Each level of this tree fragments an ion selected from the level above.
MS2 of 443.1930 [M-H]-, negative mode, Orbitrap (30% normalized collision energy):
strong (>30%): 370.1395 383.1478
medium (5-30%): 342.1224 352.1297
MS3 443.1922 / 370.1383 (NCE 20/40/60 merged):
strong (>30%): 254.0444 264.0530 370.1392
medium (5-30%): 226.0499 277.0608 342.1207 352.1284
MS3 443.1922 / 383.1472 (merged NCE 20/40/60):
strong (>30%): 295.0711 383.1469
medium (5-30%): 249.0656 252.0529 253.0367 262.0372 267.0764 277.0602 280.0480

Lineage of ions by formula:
C22H27N4O6-, minus C3H7NO gives C19H20N3O5-
1. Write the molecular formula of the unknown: C22H28N4O6
2. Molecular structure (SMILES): O=C1c2c(O)ccc(O)c2C(=O)c2c(NCCNCCO)ccc(NCCNCCO)c21
3. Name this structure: mitoxantrone
